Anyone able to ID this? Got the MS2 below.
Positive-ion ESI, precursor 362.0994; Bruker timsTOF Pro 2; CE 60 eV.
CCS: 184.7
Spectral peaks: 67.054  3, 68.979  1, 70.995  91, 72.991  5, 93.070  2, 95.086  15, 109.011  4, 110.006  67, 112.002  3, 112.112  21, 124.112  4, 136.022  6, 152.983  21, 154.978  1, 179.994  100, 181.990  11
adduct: [M+H]+
formula: C17H19N3O2S2
smiles: O=C1NC2(CCCCCC2)C(=O)N1Cc1csc(-c2cccs2)n1
